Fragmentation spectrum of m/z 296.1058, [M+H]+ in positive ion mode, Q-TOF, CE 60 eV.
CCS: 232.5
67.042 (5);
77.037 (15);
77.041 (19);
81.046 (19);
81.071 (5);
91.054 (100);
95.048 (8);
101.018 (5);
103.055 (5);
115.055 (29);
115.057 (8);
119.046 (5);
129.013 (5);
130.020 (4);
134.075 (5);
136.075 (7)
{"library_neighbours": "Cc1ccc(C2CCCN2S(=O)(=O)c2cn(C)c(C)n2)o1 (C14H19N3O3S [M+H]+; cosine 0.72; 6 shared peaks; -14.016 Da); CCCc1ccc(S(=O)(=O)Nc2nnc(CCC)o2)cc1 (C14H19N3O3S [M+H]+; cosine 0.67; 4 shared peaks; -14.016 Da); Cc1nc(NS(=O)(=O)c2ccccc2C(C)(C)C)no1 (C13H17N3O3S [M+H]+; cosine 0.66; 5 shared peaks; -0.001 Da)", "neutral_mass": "295.0991", "formula": "C13H17N3O3S", "fragments": "136.075 C8H10NO+, 115.055 C9H7+, 103.055 C8H7+, 101.018 C3H5N2S+, 95.048 C6H7O+, 91.054 C7H7+, 81.046 C4H5N2+, 77.037 C6H5+", "groups": "sulfonamide, pyrrolidine, furan, imidazole", "smiles": "Cc1ccc(C2CCCN2S(=O)(=O)c2cn(C)cn2)o1"}
